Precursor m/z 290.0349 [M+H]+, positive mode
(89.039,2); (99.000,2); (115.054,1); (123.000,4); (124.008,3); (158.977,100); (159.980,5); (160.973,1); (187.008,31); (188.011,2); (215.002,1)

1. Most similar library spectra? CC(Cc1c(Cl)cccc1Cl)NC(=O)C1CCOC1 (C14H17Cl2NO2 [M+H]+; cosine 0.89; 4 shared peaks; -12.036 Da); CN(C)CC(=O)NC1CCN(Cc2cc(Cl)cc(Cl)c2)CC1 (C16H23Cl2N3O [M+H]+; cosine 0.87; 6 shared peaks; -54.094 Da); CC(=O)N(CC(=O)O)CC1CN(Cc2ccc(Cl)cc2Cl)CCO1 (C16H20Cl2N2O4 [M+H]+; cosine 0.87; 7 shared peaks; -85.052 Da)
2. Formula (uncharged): C12H13Cl2NO3
3. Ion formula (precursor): C12H14Cl2NO3+
4. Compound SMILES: CC(Cc1ccc(Cl)cc1Cl)C(=O)NCC(=O)O
5. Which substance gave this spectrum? 2-{2-[(2,4-dichlorophenyl)methyl]propanamido}acetic acid
6. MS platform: Bruker timsTOF Pro 2
7. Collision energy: stepped 20/40/60 eV
8. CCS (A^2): 160.1
